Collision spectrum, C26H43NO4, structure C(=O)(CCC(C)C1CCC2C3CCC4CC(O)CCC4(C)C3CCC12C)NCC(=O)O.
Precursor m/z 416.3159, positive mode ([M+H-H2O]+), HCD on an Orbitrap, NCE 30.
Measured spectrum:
(76.0393 100)|(323.2752 47)|(341.2851 42)|(119.0860 26)|(416.3185 24)|(213.1652 13)|(149.1327 13)|(135.1173 12)|(85.0649 12)|(177.1281 11)
